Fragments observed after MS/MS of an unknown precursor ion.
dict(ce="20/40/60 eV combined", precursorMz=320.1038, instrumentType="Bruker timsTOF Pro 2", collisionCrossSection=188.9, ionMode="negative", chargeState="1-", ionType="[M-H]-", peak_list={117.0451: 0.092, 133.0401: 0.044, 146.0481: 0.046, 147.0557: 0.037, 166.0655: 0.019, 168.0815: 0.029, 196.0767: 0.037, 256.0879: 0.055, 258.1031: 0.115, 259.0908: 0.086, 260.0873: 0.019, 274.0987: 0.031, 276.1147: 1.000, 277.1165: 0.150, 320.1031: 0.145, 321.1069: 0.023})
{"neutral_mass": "321.1113", "fragments": "276.1147 C17H14N3O-; 274.0987 C17H12N3O-; 258.1031 C17H12N3-; 256.0879 C17H10N3-; 147.0557 C8H7N2O-; 146.0481 C8H6N2O-; 117.0451 C7H5N2-", "neutral_losses": "CO2 (carbon dioxide) to 276.1147; CH2O2 (formic acid (or H2O + CO)) to 274.0987", "formula": "C18H15N3O3", "rdbe": "13", "smiles": "c1ccc2c(c1)CC(C(=O)O)N(C(=O)c1ccc3nccn3c1)C2"}
